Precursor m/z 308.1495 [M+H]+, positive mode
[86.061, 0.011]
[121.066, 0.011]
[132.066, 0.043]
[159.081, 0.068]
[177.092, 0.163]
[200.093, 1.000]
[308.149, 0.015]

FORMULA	C16H21NO5
FRAGMENTS	200.093 C9H14NO4+; 177.092 C11H13O2+; 159.081 C11H11O+; 132.066 C5H10NO3+
GROUPS	carboxylic acid, amide, benzene ring, morpholine
SMILES	C1COCC(C(=O)O)N1C(=O)CCCOc1ccccc1C
INSTRUMENT	Bruker timsTOF Pro 2
COLLISION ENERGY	20 eV
CCS	172.9
